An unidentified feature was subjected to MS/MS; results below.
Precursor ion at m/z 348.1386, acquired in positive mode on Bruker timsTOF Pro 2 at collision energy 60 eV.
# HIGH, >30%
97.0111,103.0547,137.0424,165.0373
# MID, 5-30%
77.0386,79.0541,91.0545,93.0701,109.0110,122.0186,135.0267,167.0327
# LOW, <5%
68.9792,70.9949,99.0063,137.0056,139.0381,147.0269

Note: [M+H]+ assumed; M = 348.1386 - 1.0073 = 347.1313 Da.
For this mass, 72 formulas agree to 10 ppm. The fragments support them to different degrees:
C14H22FN3O4S -0.5 ppm, 100%
C10H21N9OS2 +0.8 ppm, 97%
C15H26NO4PS -2.0 ppm, 97%
C17H21N3O3S +2.8 ppm, 100%
Equal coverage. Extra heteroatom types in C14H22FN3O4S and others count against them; C17H21N3O3S stands (+2.8 ppm, RDBE 9).
How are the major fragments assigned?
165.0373 C9H9OS+, loss of C8H13N3O2
137.0424 C8H9S+, loss of C9H13N3O3
135.0267 C8H7S+, loss of C9H15N3O3
122.0186 C7H6S+, loss of C10H16N3O3
109.0110 C6H5S+, loss of C11H17N3O3
97.0111 C5H5S+, loss of C12H17N3O3
Fragment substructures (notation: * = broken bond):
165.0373 *C(=O)c1csc2c1CCCC2
137.0424 *c1csc2c1CCCC2
135.0267 *c1csc2c1CCCC2
Output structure COC1CC(c2nc(C)no2)N(C(=O)c2csc3c2CCCC3)C1, formula C17H21N3O3S.
